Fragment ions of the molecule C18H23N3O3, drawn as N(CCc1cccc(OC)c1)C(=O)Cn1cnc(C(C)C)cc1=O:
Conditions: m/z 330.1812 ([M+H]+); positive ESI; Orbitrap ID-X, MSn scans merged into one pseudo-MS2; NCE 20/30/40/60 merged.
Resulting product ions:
DOMINANT, over 30% | 139.086 [C7H11N2O+] 55.018 [C3H3O+] 179.081 [C9H11N2O2+] 67.054 [C5H7+] 123.055 [C6H7N2O+]
INTERMEDIATE, 5 to 30% | 123.044 151.086 [C8H11N2O+] 169.097
